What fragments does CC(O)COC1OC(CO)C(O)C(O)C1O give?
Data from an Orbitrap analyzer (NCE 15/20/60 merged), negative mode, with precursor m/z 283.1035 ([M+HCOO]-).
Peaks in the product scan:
44.9978 : 100% (CHO2-), 59.0135 : 2% (C2H3O2-), 161.0453 : 3% (C6H9O5-),
237.0970 : 20% (C9H17O7-), 283.1020 : 9%
